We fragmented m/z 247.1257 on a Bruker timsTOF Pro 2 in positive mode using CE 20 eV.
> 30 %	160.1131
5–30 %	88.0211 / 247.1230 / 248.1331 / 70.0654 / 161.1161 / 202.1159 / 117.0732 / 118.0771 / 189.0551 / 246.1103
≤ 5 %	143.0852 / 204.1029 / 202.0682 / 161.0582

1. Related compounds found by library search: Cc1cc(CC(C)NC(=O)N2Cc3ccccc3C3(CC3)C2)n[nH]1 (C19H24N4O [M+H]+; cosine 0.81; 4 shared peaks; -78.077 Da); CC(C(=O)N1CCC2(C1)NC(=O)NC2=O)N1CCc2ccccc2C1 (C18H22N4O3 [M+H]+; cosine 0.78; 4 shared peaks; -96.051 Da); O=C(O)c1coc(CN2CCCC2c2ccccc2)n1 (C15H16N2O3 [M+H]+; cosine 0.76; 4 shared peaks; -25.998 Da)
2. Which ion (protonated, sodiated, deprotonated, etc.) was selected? [M+H-H2O]+
3. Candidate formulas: C14H20N2OS (-2.4 ppm), C15H21O2P (+4.1 ppm), C9H18ClFN6 (+9.2 ppm); 15 CHNOPSFCl formulas within 10 ppm
4. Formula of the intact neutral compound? C14H20N2OS
5. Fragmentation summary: 160.1131 C11H14N+, 143.0852 C11H11+, 118.0771 C9H10+, 70.0654 C4H8N+
6. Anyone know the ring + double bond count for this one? 6
7. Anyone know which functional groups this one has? amide, primary amine, thioether, benzene ring
8. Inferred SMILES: CC(N)C(=O)N1CCSC(C)C1c1ccccc1
